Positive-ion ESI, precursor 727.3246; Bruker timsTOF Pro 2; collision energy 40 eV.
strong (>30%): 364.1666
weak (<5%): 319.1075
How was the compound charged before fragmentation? [2M+H]+. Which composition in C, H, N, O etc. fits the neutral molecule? C21H21N3O3. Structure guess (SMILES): CCNC(=O)c1ccc(C)c(NC(=O)Cn2ccc(=O)c3ccccc32)c1.
